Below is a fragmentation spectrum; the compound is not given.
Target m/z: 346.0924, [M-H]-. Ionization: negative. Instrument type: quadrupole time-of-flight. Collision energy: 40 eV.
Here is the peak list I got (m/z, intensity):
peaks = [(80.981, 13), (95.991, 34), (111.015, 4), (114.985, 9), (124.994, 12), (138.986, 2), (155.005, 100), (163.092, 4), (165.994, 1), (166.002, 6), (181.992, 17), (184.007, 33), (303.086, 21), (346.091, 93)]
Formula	C18H18FNO3S
Smiles	C1(C(=O)Nc2cc(C(=O)OC)cs2)(c2ccc(F)cc2)CCCC1
